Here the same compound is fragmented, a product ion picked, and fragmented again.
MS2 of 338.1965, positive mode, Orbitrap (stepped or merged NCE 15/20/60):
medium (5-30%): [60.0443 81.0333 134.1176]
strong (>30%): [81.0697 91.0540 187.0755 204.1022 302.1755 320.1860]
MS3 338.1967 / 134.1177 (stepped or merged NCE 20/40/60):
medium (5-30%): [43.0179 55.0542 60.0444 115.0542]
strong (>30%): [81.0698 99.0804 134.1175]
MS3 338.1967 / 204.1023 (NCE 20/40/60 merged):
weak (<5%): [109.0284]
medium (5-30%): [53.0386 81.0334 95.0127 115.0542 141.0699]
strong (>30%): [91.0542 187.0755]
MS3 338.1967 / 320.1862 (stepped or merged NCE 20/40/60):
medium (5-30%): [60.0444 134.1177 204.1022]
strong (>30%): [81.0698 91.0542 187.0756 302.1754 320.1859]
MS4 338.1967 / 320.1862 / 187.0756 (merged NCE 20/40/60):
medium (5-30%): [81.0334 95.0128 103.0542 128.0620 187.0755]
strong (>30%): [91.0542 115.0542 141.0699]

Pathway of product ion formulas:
C18H28NO5+, minus C12H12O3 gives C6H16NO2+
C18H28NO5+, minus C6H14O3 gives C12H14NO2+
C18H28NO5+, minus H2O gives C18H26NO4+, minus C6H15NO2 gives C12H11O2+
Which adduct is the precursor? [M+H]+
Candidate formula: C18H27NO5
What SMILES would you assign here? CC(C)(O)CC(CO)NC(=O)CC(O)CC(=O)Cc1ccccc1
